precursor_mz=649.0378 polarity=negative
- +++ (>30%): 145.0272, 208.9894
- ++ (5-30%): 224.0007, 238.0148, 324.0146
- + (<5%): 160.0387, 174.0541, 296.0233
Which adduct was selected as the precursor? [2M-H]-
Formula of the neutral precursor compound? C11H10F3NO5S
From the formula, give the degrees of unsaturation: 6
Which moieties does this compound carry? carboxylic acid; alcohol; sulfonamide; benzene ring; trifluoromethyl
Enter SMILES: O=C(O)C1(O)CN(S(=O)(=O)c2ccccc2C(F)(F)F)C1
Instrument: Bruker timsTOF Pro 2
CE: 60 eV
CCS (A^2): 223.2
